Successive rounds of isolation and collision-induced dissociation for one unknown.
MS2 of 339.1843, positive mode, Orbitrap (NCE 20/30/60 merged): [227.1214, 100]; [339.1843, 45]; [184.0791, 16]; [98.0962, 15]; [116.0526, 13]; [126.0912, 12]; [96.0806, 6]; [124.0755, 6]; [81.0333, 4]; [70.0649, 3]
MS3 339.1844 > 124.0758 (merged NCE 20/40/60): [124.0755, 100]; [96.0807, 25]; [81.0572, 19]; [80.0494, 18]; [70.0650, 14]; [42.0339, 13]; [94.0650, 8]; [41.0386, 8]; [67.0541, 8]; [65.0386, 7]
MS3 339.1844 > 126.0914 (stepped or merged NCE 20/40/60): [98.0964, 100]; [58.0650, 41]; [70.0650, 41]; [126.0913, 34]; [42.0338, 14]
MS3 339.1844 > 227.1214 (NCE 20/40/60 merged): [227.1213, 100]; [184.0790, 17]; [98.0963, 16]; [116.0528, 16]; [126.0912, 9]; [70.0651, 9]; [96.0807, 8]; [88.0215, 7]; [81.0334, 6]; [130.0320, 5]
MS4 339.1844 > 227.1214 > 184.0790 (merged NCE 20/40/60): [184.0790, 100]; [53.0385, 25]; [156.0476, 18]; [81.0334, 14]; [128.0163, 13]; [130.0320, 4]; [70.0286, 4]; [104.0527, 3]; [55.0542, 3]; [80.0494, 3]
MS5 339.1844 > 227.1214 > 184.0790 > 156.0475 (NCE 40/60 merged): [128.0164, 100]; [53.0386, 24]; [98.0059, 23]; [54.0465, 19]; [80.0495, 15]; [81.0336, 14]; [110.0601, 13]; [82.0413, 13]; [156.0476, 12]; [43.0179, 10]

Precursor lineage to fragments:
C16H27N4O2S+ -(C9H17N3OS)-> C7H10NO+
C16H27N4O2S+ -(C9H15N3OS)-> C7H12NO+
C16H27N4O2S+ -(C5H8N2O)-> C11H19N2OS+ -(C2H5N)-> C9H14NOS+ -(C2H4)-> C7H10NOS+
1. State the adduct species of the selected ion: [M+H]+
2. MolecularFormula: C16H26N4O2S
3. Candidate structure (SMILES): c1(CN2CCCC(C(=O)N3CCSCC3)C2)nc(C(C)C)no1
